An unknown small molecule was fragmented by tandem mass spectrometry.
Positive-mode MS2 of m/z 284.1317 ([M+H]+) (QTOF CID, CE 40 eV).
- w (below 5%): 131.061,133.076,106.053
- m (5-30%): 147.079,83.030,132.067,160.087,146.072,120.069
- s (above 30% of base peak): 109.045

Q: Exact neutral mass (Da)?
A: 283.1233
Q: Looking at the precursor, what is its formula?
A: C15H15FN5+
Q: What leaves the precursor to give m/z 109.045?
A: C8H9N5
Q: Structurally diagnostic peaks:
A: 109.045 = fluorobenzyl
Q: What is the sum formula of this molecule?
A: C15H14FN5
Q: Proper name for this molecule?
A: N-[(2-fluorophenyl)methyl]-3-(5-methyl-1H-1,2,3,4-tetrazol-1-yl)aniline
Q: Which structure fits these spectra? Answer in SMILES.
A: Cc1nnnn1-c1cccc(NCc2ccccc2F)c1
